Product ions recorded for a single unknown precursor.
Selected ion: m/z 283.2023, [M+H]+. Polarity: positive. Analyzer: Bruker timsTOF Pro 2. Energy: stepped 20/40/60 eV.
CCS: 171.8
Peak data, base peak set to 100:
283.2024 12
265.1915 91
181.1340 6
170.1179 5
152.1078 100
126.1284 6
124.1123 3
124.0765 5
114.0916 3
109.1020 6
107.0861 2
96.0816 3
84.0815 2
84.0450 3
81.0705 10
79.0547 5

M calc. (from [M+H]+): 283.2023 - 1.0073 = 282.1950 Da
10 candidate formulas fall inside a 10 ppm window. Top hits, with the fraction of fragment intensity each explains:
C8H26N8OS 0.0 ppm, 43%
C15H26N2O3 +2.4 ppm, 100%
C10H27ClN6O +5.4 ppm, 36%
C9H27N6O2P +6.1 ppm, 43%
C8H23FN8O2 +7.9 ppm, 83%
Note: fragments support C15H26N2O3 best. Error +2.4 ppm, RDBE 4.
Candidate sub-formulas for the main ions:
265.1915 C15H25N2O2+, loss of water (H2O)
181.1340 C10H17N2O+, loss of C5H10O2
152.1078 C9H14NO+, loss of C6H13NO2
126.1284 C8H16N+, loss of C7H11NO3
81.0705 C6H9+, loss of C9H18N2O3
Fragment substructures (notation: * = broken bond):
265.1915 *C(=O)C(CNC(=O)N1CCC(C2CC2)CC1)C(C)C
181.1340 *CNC(=O)N1CCC(C2CC2)CC1
152.1078 *C(=O)N1CCC(C2CC2)CC1
126.1284 *N1CCC(C2CC2)CC1
Thus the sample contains 2-{[(4-cyclopropylpiperidine-1-carbonyl)amino]methyl}-3-methylbutanoic acid (C15H26N2O3), drawn as CC(C)C(CNC(=O)N1CCC(C2CC2)CC1)C(=O)O.
